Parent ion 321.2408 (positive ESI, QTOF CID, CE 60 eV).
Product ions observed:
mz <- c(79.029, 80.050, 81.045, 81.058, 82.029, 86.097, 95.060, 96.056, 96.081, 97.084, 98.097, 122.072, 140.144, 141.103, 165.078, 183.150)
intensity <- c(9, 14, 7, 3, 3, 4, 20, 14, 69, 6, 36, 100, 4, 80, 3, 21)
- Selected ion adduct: [M+H]+
- What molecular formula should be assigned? C16H28N6O
- Can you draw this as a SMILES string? N1(C(C)C)CCCC(CNC(=O)NCCNc2ncccn2)C1
